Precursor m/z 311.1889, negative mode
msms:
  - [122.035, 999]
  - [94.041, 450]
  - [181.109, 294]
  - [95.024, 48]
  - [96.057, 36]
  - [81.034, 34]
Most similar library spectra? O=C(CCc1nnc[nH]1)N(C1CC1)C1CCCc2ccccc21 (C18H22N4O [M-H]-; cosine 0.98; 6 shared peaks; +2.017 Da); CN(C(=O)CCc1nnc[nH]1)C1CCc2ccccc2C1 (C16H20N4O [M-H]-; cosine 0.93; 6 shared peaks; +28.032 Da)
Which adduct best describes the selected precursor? [M-H]-
Formulas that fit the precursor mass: C18H24N4O (+3.7 ppm), C10H28N6O3S (+5.8 ppm), C11H21FN10 (+8.7 ppm), C15H30F2O2S (+8.7 ppm); 18 CHNOPSFCl formulas within 10 ppm
Molecular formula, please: C18H24N4O
Substructure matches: amide; benzene ring
Structure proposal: CCCN(C(=O)CCc1nnc[nH]1)C1CCc2ccccc2C1
Instrument: Bruker timsTOF Pro 2
Collision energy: 40 eV
CCS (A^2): 178.4
